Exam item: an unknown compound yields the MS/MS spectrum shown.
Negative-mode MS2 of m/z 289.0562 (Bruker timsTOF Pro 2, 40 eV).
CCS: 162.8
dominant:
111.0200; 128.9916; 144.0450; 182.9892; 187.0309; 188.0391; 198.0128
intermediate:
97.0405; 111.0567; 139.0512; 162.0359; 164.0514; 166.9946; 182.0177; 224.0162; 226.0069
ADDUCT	[M-H]-
FORMULA	C12H13ClF2N2O2
NAME	2-[(3-chloro-4-fluorophenyl)formamido]-N-(2-fluoroethyl)propanamide
SMILES	CC(NC(=O)c1ccc(F)c(Cl)c1)C(=O)NCCF
